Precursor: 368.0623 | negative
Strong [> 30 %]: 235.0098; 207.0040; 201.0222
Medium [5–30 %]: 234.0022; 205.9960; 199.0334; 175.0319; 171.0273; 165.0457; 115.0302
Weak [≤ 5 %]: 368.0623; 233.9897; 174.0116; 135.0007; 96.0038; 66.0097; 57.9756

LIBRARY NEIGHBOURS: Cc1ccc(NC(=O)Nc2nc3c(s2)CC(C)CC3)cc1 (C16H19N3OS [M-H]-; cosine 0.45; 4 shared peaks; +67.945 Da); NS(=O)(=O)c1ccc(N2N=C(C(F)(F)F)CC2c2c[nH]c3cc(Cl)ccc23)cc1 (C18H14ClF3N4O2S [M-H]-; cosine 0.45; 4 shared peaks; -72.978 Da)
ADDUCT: [M-H]-
CANDIDATE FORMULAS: C19H16ClN3OS (-1.9 ppm), C9H21Cl2N3O8 (-2.7 ppm), C9H16F4N3O6P (-4.6 ppm), C12H15N7O3S2 (+4.9 ppm); 68 CHNOPSFCl formulas within 5 ppm
FORMULA: C19H16ClN3OS
PRECURSOR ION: C19H15ClN3OS-
SMILES: C(NC(=O)CSc1ccc(-c2ccc(Cl)cc2)nn1)c1ccccc1
INSTRUMENT: Orbitrap ID-X, MSn scans merged into one pseudo-MS2
COLLISION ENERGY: merged NCE 20/30/40/60
